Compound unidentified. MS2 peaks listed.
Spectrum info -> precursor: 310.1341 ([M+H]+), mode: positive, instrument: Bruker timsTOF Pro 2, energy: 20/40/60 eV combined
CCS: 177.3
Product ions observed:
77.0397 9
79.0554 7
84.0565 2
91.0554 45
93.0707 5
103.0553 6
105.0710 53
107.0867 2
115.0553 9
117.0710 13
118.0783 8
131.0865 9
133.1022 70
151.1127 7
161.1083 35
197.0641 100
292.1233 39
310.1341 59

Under [M+H]+, neutral M equals 310.1341 - 1.0073 = 309.1268 Da.
formula_candidates=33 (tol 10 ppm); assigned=C13H19N5O2S; error=+2.8 ppm; rdbe=7
Working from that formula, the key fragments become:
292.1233 C13H18N5OS+, loss of water (H2O)
197.0641 C10H13O2S+, loss of C3H7N5
133.1022 C10H13+, loss of C3H7N5O2S
117.0710 C9H9+, loss of C4H11N5O2S
77.0397 C6H5+, loss of C7H15N5O2S; phenyl
Annotation: n1c(CNS(=O)(=O)c2ccc(C(C)(C)C)cc2)nnn1C, C13H19N5O2S
